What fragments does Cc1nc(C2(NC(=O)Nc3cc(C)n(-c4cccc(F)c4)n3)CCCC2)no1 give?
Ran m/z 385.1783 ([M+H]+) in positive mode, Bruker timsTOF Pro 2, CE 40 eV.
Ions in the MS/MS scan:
strong (>30%) | 218.073 [C11H9FN3O+], 192.094 [C10H11FN3+], 109.077
medium (5-30%) | 151.088, 84.081 [C5H10N+]
weak (<5%) | 148.057, 235.100 [C11H12FN4O+], 67.055 [C5H7+], 175.068 [C10H8FN2+], 150.072
Collision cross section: 195.2
